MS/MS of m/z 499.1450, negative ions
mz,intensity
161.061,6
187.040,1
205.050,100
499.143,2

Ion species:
[M-H]-
Formula:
C22H28O13
Class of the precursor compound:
Organic oxygen compounds > Organooxygen compounds > Carbohydrates and carbohydrate conjugates
Groups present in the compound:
carboxylic acid, alcohol, glycoside, benzene ring, furan
Q: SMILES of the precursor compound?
O=C(O)CCc1cc2ccoc2cc1OC1OC(COC2OCC(O)(CO)C2O)C(O)C(O)C1O
Instrument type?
Orbitrap ID-X
CE:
NCE 30
